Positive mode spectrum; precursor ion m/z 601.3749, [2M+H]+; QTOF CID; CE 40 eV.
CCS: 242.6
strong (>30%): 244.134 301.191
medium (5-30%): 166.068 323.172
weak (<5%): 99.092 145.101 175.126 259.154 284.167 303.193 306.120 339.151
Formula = C18H24N2O2
Smiles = CC1(C)NC(=O)CC1C(=O)N1CCCC1(C)c1ccccc1
Name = 5,5-dimethyl-4-(2-methyl-2-phenylpyrrolidine-1-carbonyl)pyrrolidin-2-one
